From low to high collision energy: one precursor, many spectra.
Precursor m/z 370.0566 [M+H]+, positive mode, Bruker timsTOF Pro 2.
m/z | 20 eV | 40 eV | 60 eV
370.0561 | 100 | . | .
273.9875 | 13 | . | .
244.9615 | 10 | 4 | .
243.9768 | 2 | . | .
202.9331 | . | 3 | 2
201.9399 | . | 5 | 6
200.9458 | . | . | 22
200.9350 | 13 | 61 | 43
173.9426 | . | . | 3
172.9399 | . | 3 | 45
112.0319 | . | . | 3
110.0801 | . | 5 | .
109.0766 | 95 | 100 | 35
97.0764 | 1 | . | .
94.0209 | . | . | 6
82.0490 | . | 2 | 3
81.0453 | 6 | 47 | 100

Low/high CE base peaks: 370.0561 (C15H18BrFN3O2+) / 81.0453 (C4H5N2+).
fragments	273.9875 C10H10BrFNO2+; 200.9350 C7H3BrFO+; 172.9399 C6H3BrF+; 81.0453 C4H5N2+
formula	C15H17BrFN3O2
smiles	CCn1cc(CN(CCO)C(=O)c2cc(F)ccc2Br)cn1
